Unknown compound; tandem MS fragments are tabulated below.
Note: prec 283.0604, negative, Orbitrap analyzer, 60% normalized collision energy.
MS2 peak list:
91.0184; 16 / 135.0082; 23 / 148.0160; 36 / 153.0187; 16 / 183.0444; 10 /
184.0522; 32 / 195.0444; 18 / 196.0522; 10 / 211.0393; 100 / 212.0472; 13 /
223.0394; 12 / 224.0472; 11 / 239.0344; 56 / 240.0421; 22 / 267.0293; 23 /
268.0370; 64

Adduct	[M-H]-
Formula	C16H12O5
Name	3'-Methoxydaidzein
Smiles	COc1cc(-c2coc3cc(O)ccc3c2=O)ccc1O
Reported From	Dalbergia odorifera, Tephrosia purpurea, Tephrosia pumila and others
